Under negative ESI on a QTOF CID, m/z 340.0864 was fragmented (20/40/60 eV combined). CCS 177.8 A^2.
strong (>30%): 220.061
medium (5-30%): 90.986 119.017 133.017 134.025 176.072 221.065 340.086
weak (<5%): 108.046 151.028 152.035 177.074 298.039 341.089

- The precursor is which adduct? [M-H]-
- what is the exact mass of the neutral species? 341.0933
- Proposed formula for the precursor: C15H18NO6S-
- Peak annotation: 220.061 C11H10NO4-, 176.072 C10H10NO2-, 134.025 C7H4NO2-, 133.017 C7H3NO2-, 90.986 C2H3O2S-
- formula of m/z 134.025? C7H4NO2-
- Going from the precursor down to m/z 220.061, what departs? C4H8O2S
- Provide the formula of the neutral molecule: C15H19NO6S
- Count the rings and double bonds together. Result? 7
- Detected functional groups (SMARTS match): carboxylic acid; amide; benzene ring
- Suggested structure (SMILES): CC(C)Oc1ccc(C(=O)O)cc1NC(=O)C1CCCS1(=O)=O
